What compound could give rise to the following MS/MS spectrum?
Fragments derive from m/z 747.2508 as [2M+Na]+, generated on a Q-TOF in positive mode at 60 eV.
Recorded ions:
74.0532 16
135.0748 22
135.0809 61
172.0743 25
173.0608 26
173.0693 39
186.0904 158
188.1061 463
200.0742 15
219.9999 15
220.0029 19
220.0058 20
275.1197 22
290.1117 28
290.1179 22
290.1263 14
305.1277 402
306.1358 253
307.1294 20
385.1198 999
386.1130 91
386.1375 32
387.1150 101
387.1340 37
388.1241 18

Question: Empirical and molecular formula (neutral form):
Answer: C18H22N2O4S
Question: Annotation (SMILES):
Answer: COc1ccc(C)cc1CN(C)C(=O)c1ccccc1NS(C)(=O)=O
